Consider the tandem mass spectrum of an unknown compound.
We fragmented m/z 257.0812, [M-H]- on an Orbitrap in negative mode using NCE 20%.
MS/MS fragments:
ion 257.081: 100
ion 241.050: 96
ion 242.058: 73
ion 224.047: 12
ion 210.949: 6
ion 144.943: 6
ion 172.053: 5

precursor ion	C15H13O4-
fragments	242.058 C14H10O4-, 241.050 C14H9O4-, 224.047 C14H8O3-
formula	C15H14O4
np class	Shikimates and Phenylpropanoids; Stilbenoids
smiles	COc1ccc(C=Cc2cc(O)cc(O)c2)cc1O
name	Rhapontigenin
